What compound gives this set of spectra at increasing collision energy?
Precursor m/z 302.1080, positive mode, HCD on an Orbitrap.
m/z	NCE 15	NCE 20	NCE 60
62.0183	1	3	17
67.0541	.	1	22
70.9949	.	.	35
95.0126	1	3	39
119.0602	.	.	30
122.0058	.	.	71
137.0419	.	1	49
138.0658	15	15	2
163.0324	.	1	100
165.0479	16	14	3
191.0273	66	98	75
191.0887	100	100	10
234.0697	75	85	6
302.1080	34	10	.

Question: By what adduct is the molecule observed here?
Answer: [M+H]+
Question: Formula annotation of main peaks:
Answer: 234.0697 C11H12N3OS+; 191.0273 C9H7N2OS+; 165.0479 C8H9N2S+; 163.0324 C8H7N2S+; 138.0658 C6H8N3O+
Question: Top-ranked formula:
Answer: C14H15N5OS
Question: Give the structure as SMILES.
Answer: Cc1nc(-n2cccc2)sc1C(=O)NCCn1cccn1
